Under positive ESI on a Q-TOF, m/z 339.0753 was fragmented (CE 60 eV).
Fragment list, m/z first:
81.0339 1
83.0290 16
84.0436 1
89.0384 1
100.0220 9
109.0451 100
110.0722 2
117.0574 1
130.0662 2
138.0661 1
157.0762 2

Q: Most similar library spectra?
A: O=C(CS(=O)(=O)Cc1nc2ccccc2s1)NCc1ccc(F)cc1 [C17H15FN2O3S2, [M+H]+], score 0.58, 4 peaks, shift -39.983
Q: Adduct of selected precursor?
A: [M+H]+
Q: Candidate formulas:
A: C14H15FN4OS2 (+2.6 ppm), C14H10N8OS (-5.3 ppm), C9H13F2N6O4P (-7.0 ppm); 109 CHNOPSFCl formulas within 10 ppm
Q: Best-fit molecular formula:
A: C14H15FN4OS2
Q: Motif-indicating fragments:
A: 109.0451 = fluorobenzyl
Q: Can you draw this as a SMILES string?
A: O=C(CSc1nnc(NC2CC2)s1)NCc1ccc(F)cc1
Q: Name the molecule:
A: 2-{[5-(cyclopropylamino)-1,3,4-thiadiazol-2-yl]sulfanyl}-N-[(4-fluorophenyl)methyl]acetamide
